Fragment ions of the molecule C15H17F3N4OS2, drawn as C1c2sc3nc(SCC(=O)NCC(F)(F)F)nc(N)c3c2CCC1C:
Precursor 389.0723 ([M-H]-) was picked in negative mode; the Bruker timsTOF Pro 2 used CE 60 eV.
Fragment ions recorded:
164.0535 (563), 174.0122 (493), 176.0536 (726), 190.0564 (955), 216.0601 (893), 222.0164 (490), 233.0298 (472), 275.0769 (999)
Collision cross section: 186.1
